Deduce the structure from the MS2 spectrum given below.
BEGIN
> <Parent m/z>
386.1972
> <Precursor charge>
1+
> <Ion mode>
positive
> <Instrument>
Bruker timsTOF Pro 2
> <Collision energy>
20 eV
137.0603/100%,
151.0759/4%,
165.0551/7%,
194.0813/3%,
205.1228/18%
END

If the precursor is [M+H]+, then M = 386.1972 - 1.0073 = 385.1899 Da.
How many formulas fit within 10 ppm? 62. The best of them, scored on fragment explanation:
C19H28FNO6 -0.4 ppm, 100%
C15H27N7O3S +0.8 ppm, 100%
C13H29F2N7S2 +1.4 ppm, 100%
C22H27NO5 +2.6 ppm, 100%
C17H28ClN5O3 +4.8 ppm, 100%
Tied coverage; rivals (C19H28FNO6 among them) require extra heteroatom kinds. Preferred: C22H27NO5, +2.6 ppm, RDBE 10.
Interpretation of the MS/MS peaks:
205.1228 C13H17O2+, loss of C9H11NO3
165.0551 C9H9O3+, loss of C13H19NO2
151.0759 C9H11O2+, loss of C13H17NO3
137.0603 C8H9O2+, loss of C14H19NO3
Fragment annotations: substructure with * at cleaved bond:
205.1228 *Cc1ccc(OC2CCCC2)c(OC)c1
165.0551 *C(=O)c1cc(OC)cc(OC)c1
137.0603 *c1cc(OC)cc(OC)c1
Compound: N-{[4-(cyclopentyloxy)-3-methoxyphenyl]methyl}-3,5-dimethoxybenzamide. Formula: C22H27NO5. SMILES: COc1cc(OC)cc(C(=O)NCc2ccc(OC3CCCC3)c(OC)c2)c1.
